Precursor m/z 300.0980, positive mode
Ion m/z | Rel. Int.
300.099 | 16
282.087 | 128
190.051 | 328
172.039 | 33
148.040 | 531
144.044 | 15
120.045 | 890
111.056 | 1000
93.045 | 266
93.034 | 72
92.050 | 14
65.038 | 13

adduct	[M+H]+
candidate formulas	C15H13N3O4 (+0.4 ppm), C12H14FN3O5 (-3.4 ppm), C16H9N7 (-4.1 ppm), C14H16F2NO2P (+6.9 ppm), C7H18ClN7O2S (-8.0 ppm); 39 CHNOPSFCl formulas within 10 ppm
formula	C15H13N3O4
fragments	148.040 C8H6NO2+, 120.045 C7H6NO+, 111.056 C5H7N2O+
groups	amide, lactam, benzene ring, pyridine
smiles	O=C(CC1Oc2ccccc2NC1=O)Nc1cccnc1O
name	N-(2-hydroxypyridin-3-yl)-2-(3-oxo-3,4-dihydro-2H-1,4-benzoxazin-2-yl)acetamide
instrument	Bruker timsTOF Pro 2
collision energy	20/40/60 eV combined
ccs	165.6
